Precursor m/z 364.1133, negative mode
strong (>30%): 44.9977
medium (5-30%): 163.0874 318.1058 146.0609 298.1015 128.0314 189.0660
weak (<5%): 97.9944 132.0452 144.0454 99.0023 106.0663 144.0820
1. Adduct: [M+HCOO]-
2. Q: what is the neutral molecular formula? C16H18FN3OS
3. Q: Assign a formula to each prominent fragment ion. 298.1015 C16H16N3OS-; 146.0609 C9H8NO-; 97.9944 C3H2N2S-
4. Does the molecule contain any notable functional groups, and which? amide, benzene ring, pyrrolidine, thiazole, aryl fluoride
5. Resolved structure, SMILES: O=C(CCc1ccccc1F)NC1CCN(c2nccs2)C1
6. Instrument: Orbitrap ID-X, MSn scans merged into one pseudo-MS2
7. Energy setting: merged NCE 15/20/40/60
